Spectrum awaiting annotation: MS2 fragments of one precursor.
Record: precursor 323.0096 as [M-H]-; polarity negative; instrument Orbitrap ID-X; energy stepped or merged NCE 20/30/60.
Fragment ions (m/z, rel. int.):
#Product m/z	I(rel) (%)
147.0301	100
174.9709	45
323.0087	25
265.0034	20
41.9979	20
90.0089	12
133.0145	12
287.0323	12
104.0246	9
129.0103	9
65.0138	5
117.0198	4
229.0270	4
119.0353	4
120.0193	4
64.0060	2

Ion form [M-H]-; neutral M computed as 323.0096 + 1.0073 = 324.0169.
A 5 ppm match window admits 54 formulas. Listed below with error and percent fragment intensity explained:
C7H4F4N8OS +1.2 ppm, 94%
C12H10ClN4O3P -3.2 ppm, 100%
C13H10Cl2N4O2 -3.7 ppm, 100%
Coverage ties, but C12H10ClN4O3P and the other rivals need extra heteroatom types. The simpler C13H10Cl2N4O2 is right (-3.7 ppm; RDBE 10).
Interpreting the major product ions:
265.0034 C11H7Cl2N4-, loss of C2H2O2
147.0301 C6H3N4O-, loss of C7H6Cl2O
133.0145 C5HN4O-, loss of C8H8Cl2O
90.0089 C4N3-, loss of C9H9Cl2NO2
41.9979 CNO-, loss of C12H9Cl2N3O; cyanate
Taken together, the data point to Cc1cc(Cl)cc(Cl)c1OCC(=O)Nc1[nH]ncc1C#N (C13H10Cl2N4O2).
